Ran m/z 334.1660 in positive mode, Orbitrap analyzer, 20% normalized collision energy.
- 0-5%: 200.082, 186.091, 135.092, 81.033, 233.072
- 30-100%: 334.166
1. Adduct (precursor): [M+H]+
2. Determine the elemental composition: C19H19N5O
3. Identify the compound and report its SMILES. c1ccccc1-n1nc(C)cc1NC(=O)c1ncnc2c1CCCC2
